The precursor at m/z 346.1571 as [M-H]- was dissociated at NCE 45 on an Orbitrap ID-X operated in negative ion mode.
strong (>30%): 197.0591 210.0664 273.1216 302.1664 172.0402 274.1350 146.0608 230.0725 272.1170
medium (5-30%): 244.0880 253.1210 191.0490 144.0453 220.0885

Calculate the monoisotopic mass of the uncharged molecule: 347.1645. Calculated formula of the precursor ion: C18H21FN3O3-. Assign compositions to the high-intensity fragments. 302.1664 C17H21FN3O-, 274.1350 C18H16N3-, 272.1170 C15H16N2O3-, 210.0664 C12H8N3O-, 197.0591 C11H7N3O-. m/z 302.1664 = C17H21FN3O-. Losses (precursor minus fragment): CO2 (carbon dioxide) to 302.1664. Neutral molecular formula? C18H22FN3O3. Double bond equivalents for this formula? 9. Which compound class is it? Organoheterocyclic compounds > Quinolines and derivatives > Quinoline carboxylic acids. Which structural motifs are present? carboxylic acid, aniline nitrogen, benzene ring, pyridine, aryl fluoride. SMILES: CCn1cc(C(=O)O)c(=O)c2c(N)c(F)c(NC3CCCCC3)cc21.
